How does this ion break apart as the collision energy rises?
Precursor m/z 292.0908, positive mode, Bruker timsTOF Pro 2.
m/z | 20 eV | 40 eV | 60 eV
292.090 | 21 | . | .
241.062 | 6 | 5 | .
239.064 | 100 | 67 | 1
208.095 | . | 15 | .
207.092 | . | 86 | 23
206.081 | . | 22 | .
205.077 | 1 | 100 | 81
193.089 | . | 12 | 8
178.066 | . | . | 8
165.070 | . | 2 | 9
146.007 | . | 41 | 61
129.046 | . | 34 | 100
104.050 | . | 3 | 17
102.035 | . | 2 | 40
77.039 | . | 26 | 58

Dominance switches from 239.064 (C14H11N2S+) to 129.046 (C8H5N2+) across the collision energy range.
1. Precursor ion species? [M+H]+
2. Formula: C17H13N3S
3. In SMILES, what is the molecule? N#CCCSc1nnc(-c2ccccc2)c2ccccc12
